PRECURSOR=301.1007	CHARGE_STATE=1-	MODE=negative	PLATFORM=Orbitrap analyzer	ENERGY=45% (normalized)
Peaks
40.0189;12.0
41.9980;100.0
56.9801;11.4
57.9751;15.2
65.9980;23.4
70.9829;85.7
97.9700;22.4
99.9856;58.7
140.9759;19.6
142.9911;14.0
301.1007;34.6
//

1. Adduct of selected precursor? [M-H]-
2. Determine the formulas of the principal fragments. 99.9856 C3H2NOS-; 70.9829 C2HNS-; 41.9980 CNO-
3. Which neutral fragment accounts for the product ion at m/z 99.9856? C13H15NO
4. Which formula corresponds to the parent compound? C16H18N2O2S
5. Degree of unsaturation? 9
6. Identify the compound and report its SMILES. Cc1cccc(C2CCCN2C(=O)c2csc(=O)[nH]2)c1C
